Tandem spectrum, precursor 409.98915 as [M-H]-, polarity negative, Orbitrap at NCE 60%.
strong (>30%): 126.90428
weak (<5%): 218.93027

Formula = C16H14INO4
Name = 4-({[(4-iodophenoxy)acetyl]amino}methyl)benzoic acid
Smiles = O=C(COc1ccc(I)cc1)NCc1ccc(C(=O)O)cc1
